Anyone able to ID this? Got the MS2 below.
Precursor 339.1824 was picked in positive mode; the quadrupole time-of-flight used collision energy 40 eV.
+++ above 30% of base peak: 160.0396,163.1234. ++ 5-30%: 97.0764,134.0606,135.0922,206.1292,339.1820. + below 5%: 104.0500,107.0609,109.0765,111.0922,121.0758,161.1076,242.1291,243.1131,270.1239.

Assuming [M+H]+, what neutral mass results? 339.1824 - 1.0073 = 338.1751 Da.
38 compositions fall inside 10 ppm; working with C19H22N4O2 (+2.5 ppm; RDBE 11).
My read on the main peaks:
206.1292 C11H16N3O+, loss of C8H7NO
163.1234 C10H15N2+, loss of C9H8N2O2
160.0396 C9H6NO2+, loss of C10H17N3
135.0922 C8H11N2+, loss of C11H12N2O2
134.0606 C8H8NO+, loss of C11H15N3O
121.0758 C7H9N2+, loss of C12H14N2O2
109.0765 C6H9N2+, loss of C13H14N2O2
97.0764 C5H9N2+, loss of C14H14N2O2
Fragment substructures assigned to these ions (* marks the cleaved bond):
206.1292 *C(=O)N1CCCCC1c1nccn1CC
163.1234 *CCCCC(*)c1nccn1CC
160.0396 *C(=O)c1cc2nc(C)ccc2o1
135.0922 *CCC(*)c1nccn1CC
Conclusion: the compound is CCn1ccnc1C1CCCCN1C(=O)c1cc2nc(C)ccc2o1, formula C19H22N4O2.
